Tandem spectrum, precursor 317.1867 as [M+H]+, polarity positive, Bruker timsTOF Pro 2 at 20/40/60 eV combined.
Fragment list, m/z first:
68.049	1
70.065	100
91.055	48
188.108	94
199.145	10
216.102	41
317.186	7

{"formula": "C18H24N2O3", "smiles": "C1COCCC1NC(=O)C1CCCN1C(=O)Cc1ccccc1", "name": "N-(oxan-4-yl)-1-(2-phenylacetyl)pyrrolidine-2-carboxamide"}
